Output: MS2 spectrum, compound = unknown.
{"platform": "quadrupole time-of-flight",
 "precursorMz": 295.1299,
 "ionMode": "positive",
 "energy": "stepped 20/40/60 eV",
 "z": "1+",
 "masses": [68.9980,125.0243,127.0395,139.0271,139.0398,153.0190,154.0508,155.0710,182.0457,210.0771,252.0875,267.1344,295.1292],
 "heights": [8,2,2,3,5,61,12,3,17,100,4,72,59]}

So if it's [M+H]+, the molecule itself is 295.1299 - 1.0073 = 294.1226 Da.
Formula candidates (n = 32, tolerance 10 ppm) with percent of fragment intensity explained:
C15H14N6O -1.0 ppm, 88%
C14H18N2O5 +3.6 ppm, 100%
C12H20F2N2O2S +4.3 ppm, 100%
Tie-break: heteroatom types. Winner C14H18N2O5 (+3.6 ppm, RDBE 7); runner-up C12H20F2N2O2S needs more element kinds.
Reading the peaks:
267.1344 C13H19N2O4+, loss of carbon monoxide (CO)
210.0771 C10H12NO4+, loss of C4H7NO
182.0457 C8H8NO4+, loss of C6H11NO
154.0508 C7H8NO3+, loss of C7H11NO2
153.0190 C7H5O4+, loss of C7H14N2O
Fragment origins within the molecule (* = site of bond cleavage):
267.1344 *NCCCN(C(=O)c1cc(=O)c(OC)co1)C(*)CC
182.0457 *CN(*)C(=O)c1cc(=O)c(OC)co1
153.0190 *C(=O)c1cc(=O)c(OC)co1
Taken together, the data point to CCC1C(=O)NCCCN1C(=O)c1cc(=O)c(OC)co1 (C14H18N2O5).
